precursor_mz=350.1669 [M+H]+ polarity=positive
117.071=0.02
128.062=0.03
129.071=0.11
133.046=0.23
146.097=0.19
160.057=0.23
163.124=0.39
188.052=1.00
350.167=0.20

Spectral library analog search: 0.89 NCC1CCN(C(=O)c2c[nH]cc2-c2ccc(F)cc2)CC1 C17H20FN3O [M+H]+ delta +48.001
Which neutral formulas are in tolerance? C10H25F2N5O4S (+0.3 ppm), C23H24ClN (-0.3 ppm), C21H20FN3O (+1.7 ppm), C11H18F3N9O (+2.8 ppm), C10H26ClF2N7S (-8.8 ppm); 51 CHNOPSFCl formulas within 10 ppm
What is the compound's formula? C21H20FN3O
Calc. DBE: 13
What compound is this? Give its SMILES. Fc1ccc(-c2c[nH]cc2C(=O)N2CC(N)C(c3ccccc3)C2)cc1
Instrument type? Bruker timsTOF Pro 2
Energy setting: 20/40/60 eV combined
CCS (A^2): 185.1
